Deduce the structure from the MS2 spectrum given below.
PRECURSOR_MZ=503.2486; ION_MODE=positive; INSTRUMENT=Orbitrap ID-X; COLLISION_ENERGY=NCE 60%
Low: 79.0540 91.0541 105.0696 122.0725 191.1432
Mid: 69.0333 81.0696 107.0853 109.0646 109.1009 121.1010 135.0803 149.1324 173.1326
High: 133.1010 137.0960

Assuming [M+H]+, subtracting the adduct gives 503.2486 - 1.0073 = 502.2413 Da for the neutral.
Accurate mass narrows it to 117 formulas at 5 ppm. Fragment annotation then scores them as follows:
C24H38O11 -0.2 ppm, 100%
C18H31FN10O6 +0.2 ppm, 100%
C24H29F3N8O -0.6 ppm, 100%
C30H40Cl2O2 +1.6 ppm, 100%
Coverage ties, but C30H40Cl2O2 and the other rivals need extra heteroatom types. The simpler C24H38O11 is right (-0.2 ppm; RDBE 6).
Assign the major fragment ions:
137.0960 C9H13O+, loss of C15H26O10
135.0803 C9H11O+, loss of C15H28O10
133.1010 C10H13+, loss of C14H26O11
121.1010 C9H13+, loss of C15H26O11
107.0853 C8H11+, loss of C16H28O11
Putative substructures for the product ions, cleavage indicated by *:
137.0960 *C1C(C)=CC(=O)CC1(C)C
135.0803 *C1C(C)=CC(=O)CC1(C)C
The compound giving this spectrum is Eriojaposide A, C24H38O11, SMILES CC1=CC(=O)CC(C)(C)C1C=CC(C)OC1OC(COC2OCC(O)C(O)C2O)C(O)C(O)C1O.
Which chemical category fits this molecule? Fatty Acyls / Fatty acyl glycosides
